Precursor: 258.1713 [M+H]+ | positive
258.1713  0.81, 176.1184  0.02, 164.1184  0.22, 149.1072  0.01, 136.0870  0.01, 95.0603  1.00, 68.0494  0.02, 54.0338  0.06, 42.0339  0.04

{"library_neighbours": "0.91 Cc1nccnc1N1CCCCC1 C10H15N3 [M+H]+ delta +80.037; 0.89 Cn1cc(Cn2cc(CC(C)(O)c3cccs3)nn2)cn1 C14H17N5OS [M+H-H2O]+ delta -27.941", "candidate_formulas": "C14H19N5 (-0.1 ppm), C11H20FN5O (-4.5 ppm)", "formula": "C14H19N5", "fragments": "164.1184 C9H14N3+, 95.0603 C5H7N2+", "smiles": "Cc1nc2c(c(NCc3cnn(C)c3)n1)CCCC2", "instrument": "Orbitrap ID-X, MSn scans merged into one pseudo-MS2", "collision_energy": "merged NCE 20/40/45/60"}
